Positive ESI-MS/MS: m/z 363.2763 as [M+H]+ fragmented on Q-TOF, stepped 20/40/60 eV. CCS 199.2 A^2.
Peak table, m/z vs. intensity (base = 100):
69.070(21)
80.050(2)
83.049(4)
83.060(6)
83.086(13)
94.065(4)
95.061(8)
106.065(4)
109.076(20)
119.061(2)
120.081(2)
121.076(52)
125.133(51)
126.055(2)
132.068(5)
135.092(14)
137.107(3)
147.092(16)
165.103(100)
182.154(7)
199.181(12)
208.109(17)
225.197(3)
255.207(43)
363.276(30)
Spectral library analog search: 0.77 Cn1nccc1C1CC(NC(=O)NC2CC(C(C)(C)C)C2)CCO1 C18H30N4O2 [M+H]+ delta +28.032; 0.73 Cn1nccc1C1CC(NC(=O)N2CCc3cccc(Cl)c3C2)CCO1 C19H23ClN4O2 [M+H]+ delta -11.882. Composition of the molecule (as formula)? C20H34N4O2. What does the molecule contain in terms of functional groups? urea, pyrazole. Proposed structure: O=C(NC1CCOC(c2ccnn2C)C1)N(C)C1CCCC1C(C)(C)C.
